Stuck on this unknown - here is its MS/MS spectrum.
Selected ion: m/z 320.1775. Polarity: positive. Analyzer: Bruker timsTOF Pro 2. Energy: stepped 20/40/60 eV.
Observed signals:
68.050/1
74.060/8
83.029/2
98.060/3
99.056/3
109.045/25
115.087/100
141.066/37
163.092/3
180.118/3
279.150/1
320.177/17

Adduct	[M+H]+
Formula	C17H22FN3O2
Smiles	CC(=O)NC1CN(C(=O)NCC2(c3ccc(F)cc3)CCC2)C1
Name	3-acetamido-N-{[1-(4-fluorophenyl)cyclobutyl]methyl}azetidine-1-carboxamide
